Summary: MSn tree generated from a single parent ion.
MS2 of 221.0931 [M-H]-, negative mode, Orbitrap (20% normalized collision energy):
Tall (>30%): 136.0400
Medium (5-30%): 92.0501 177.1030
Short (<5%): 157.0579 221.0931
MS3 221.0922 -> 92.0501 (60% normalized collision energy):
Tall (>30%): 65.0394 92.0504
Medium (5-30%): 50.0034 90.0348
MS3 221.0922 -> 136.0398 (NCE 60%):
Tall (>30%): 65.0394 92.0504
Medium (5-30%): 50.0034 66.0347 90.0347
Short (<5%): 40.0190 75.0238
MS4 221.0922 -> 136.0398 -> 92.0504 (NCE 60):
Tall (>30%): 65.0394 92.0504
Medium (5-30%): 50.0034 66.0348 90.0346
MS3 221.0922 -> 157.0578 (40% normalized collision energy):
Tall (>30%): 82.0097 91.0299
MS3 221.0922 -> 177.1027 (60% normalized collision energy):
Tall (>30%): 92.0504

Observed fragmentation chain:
C11H13N2O3- -(C5H7NO3)-> C6H6N-
C11H13N2O3- -(C4H7NO)-> C7H6NO2- -(CO2)-> C6H6N-
C11H13N2O3- -(CO2)-> C10H13N2O-
Which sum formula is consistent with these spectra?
C11H14N2O3
Give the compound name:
3-{[(propan-2-yl)carbamoyl]amino}benzoic acid
Please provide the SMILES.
CC(C)NC(=O)Nc1cccc(C(=O)O)c1
